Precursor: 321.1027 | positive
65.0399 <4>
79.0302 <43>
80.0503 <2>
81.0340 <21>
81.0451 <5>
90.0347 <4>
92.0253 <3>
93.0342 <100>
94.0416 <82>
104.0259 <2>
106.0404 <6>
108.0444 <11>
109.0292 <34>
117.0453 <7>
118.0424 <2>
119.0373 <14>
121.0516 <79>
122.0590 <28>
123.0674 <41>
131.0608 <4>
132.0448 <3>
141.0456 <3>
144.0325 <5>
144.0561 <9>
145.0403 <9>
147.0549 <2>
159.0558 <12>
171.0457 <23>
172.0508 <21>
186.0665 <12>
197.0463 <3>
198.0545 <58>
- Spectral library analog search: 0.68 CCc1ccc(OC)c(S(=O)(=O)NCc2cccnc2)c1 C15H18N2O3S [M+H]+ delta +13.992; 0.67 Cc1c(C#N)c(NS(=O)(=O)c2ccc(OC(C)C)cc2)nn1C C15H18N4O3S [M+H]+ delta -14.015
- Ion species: [M+H]+
- Formulas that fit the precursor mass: C9H20O12 (-0.2 ppm), C9H19F2N2O6P (+1.7 ppm), C14H16N4O3S (+3.5 ppm); 71 CHNOPSFCl formulas within 10 ppm
- What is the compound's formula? C14H16N4O3S
- Fragment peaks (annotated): 123.0674 C5H7N4+; 121.0516 C5H5N4+; 106.0404 C5H4N3+; 94.0416 C4H4N3+; 93.0342 C6H5O+; 81.0451 C4H5N2+; 79.0302 C4H3N2+; 65.0399 C5H5+
- Which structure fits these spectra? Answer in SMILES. CC(C)Oc1ccc(S(=O)(=O)Nc2nn(C)cc2C#N)cc1
- MS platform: Bruker timsTOF Pro 2
- Which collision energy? 60 eV
